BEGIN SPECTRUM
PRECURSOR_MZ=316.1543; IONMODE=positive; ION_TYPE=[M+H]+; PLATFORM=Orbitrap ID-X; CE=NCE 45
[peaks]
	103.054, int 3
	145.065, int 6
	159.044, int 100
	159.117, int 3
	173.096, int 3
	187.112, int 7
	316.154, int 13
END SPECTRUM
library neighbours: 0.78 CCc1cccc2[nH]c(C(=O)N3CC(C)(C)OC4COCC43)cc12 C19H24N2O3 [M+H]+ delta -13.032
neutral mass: 315.1471
formula: C18H21NO4
precursor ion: C18H22NO4+
smiles: Cc1cccc2oc(C(=O)N3CC(C)(C)OC4COCC43)cc12
